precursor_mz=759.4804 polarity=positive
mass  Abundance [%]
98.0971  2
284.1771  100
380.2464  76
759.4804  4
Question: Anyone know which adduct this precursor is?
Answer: [2M+H]+
Question: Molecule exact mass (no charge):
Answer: 379.2372
Question: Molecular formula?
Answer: C22H29N5O
Question: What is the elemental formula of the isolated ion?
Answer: C44H59N10O2+
Question: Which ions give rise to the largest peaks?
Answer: 380.2464 C22H30N5O+, 284.1771 C17H22N3O+
Question: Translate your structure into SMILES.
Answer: Cc1n[nH]c(C)c1C1CCCCCN1C(=O)NCCc1c[nH]c2ccccc12
Question: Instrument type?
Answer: Bruker timsTOF Pro 2
Question: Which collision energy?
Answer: 20 eV
Question: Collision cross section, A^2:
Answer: 272.9
